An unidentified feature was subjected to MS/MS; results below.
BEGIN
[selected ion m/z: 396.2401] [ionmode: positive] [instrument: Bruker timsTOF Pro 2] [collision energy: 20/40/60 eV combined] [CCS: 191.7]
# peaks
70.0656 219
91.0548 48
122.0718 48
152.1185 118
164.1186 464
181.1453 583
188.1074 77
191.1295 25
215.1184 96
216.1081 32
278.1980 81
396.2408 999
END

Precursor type [M+H]+; M(neutral) = 396.2401 - 1.0073 = 395.2328 Da.
Accurate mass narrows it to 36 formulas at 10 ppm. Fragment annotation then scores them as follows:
C22H29N5O2 +1.8 ppm, 98%
C17H27F2N9 -7.4 ppm, 100%
C20H28F3N5 +8.0 ppm, 100%
Candidates C22H29N5O2 and C17H27F2N9 share identical fragment coverage; final call C22H29N5O2 (+1.8 ppm, RDBE 11).
My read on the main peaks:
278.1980 C14H24N5O+, loss of C8H6O
215.1184 C13H15N2O+, loss of C9H15N3O
188.1074 C12H14NO+, loss of C10H16N4O
181.1453 C9H17N4+, loss of C13H13NO2
164.1186 C9H14N3+, loss of C13H16N2O2
152.1185 C8H14N3+, loss of C14H16N2O2
70.0656 C4H8N+, loss of C18H22N4O2; pyrrolinium (proline/pyrrolidine immonium)
Give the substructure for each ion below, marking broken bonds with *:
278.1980 *N1CCCC1C(=O)NCCc1nnc2n1CCCCC2
188.1074 *C1CCCN1C(=O)Cc1ccccc1
181.1453 *NCCc1nnc2n1CCCCC2
164.1186 *CCc1nnc2n1CCCCC2
Identified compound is 1-(2-phenylacetyl)-N-(2-{5H,6H,7H,8H,9H-[1,2,4]triazolo[4,3-a]azepin-3-yl}ethyl)pyrrolidine-2-carboxamide; C22H29N5O2; O=C(NCCc1nnc2n1CCCCC2)C1CCCN1C(=O)Cc1ccccc1
